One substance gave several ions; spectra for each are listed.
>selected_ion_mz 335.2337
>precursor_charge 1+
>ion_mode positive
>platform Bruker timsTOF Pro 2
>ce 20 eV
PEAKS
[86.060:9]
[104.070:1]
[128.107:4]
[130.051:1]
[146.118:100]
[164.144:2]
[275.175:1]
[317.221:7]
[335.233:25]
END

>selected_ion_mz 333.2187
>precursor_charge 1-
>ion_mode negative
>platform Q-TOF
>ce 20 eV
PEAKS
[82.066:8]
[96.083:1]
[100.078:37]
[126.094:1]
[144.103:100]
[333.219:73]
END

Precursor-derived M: 334.2264 from 335.2337 as [M+H]+; 334.2260 from 333.2187 as [M-H]-.
{"formula": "C19H30N2O3", "fragments": "from the [M-H]- precursor, 144.103 C7H14NO2-; 100.078 C5H10NO-; 82.066 C5H8N-", "smiles": "CC(O)CC1COCCN1C(=O)NCC(C)(C)Cc1ccccc1"}
